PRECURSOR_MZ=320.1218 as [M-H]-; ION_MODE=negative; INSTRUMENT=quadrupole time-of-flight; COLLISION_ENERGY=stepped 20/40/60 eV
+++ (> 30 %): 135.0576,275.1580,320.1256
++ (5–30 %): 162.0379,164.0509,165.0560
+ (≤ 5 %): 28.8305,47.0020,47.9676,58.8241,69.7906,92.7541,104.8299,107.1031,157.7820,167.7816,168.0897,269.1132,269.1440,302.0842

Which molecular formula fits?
C16H17F2N3O2
Assigned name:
3-(2,4-difluorophenyl)-N-[3-(1H-imidazol-2-yl)oxolan-3-yl]propanamide
Proposed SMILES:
O=C(CCc1ccc(F)cc1F)NC1(c2ncc[nH]2)CCOC1
